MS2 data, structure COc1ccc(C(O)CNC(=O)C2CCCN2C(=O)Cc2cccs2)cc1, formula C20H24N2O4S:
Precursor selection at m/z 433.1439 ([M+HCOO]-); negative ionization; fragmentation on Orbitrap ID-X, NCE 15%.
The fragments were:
44.998:16 122.990:6 139.051:2 263.139:18 289.119:3 387.138:100
